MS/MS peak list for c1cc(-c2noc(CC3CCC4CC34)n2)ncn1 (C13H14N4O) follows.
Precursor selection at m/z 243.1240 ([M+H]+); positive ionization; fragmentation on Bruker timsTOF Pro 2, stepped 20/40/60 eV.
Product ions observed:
m/z=67.0548, I=4 "C5H7+" | m/z=77.0389, I=8 | m/z=79.0547, I=21 "C6H7+" | m/z=81.0703, I=60 "C6H9+" | m/z=95.0864, I=12 "C7H11+" | m/z=106.0405, I=7 | m/z=121.0518, I=8 "C5H5N4+" | m/z=122.0357, I=47 |
m/z=163.0621, I=15 "C7H7N4O+" | m/z=243.1244, I=100 "C13H15N4O+"
CCS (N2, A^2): 159.6
